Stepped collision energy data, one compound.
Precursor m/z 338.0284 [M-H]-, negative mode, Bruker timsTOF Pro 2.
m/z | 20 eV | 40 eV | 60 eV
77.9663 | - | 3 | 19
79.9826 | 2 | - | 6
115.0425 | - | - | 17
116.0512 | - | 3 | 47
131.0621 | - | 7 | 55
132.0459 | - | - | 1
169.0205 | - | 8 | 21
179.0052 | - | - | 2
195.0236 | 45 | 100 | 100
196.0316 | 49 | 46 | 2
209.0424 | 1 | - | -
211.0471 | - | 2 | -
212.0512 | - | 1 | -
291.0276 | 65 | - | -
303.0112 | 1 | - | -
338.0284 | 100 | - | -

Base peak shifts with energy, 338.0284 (C13H12N3O4S2-) first, then 195.0236 (C8H7N2O2S-) at the top of the ramp.
1. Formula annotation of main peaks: 291.0276 C13H11N2O2S2-, 196.0316 C8H8N2O2S-, 195.0236 C8H7N2O2S-, 169.0205 C7H7NO2S-, 116.0512 C8H6N-, 115.0425 C8H5N-, 77.9663 NO2S-
2. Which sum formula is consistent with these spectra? C13H13N3O4S2
3. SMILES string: NS(=O)(=O)c1ccc2c(c1)CCN2Cc1csc([N+](=O)[O-])c1
